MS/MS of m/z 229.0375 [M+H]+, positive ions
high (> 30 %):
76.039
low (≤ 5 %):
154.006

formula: C9H9ClN2O3
rdbe: 6
groups: carboxylic acid; urea; benzene ring; aryl chloride
smiles: O=C(O)CNC(=O)Nc1cccc(Cl)c1
instrument: Orbitrap ID-X
collision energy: NCE 20
